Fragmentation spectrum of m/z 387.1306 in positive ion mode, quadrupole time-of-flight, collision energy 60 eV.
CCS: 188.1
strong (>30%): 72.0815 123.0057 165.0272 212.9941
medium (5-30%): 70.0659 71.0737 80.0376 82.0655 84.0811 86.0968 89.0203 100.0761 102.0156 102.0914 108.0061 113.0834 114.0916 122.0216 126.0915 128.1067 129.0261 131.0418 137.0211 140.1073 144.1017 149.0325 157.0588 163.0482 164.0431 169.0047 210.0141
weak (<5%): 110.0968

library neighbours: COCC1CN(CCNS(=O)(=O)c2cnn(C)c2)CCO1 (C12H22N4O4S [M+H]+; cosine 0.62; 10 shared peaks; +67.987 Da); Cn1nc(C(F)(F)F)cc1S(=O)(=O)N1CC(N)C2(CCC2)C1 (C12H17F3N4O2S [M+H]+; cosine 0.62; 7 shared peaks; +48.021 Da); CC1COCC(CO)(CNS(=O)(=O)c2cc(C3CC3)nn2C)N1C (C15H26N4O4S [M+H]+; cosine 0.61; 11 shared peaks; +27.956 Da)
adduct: [M+H]+
candidate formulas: C13H21F3N4O4S (-0.6 ppm), C14H25F2N2O4PS (-1.9 ppm), C12H19FN10S2 (+3.5 ppm), C12H24Cl2F4N4O (-7.8 ppm), C22H24ClO2P (+8.0 ppm); 144 CHNOPSFCl formulas within 10 ppm
formula: C13H21F3N4O4S
diagnostic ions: 100.0761 = methylene-morpholinium
smiles: CC1COCC(CO)(CNS(=O)(=O)c2cc(C(F)(F)F)nn2C)N1C
